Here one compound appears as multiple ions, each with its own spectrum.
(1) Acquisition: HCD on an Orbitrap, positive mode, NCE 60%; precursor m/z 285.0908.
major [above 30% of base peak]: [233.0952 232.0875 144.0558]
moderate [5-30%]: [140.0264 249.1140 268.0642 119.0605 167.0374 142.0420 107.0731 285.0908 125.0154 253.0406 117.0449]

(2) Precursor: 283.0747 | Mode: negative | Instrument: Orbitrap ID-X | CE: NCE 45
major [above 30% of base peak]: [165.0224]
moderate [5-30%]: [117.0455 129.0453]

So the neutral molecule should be 284.0835 from 285.0908 as [M+H]+, 284.0820 from 283.0747 as [M-H]-.
Q: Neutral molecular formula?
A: C15H13ClN4
Q: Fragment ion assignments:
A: from the [M-H]- precursor, 129.0453 C8H5N2-
Q: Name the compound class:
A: Diazanaphthalenes / Benzodiazines
Q: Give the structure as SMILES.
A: Cc1ccc(Nc2nc(N)c3ccccc3n2)cc1Cl
Q: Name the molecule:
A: RPW-24
